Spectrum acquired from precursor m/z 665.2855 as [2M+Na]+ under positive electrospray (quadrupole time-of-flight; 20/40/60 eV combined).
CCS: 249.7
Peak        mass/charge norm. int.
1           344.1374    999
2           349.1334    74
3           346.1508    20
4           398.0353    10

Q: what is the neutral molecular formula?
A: C19H19N3O2
Q: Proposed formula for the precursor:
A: C38H38N6NaO4+
Q: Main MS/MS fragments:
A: 344.1374 C19H19N3NaO2+
Q: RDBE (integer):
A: 12
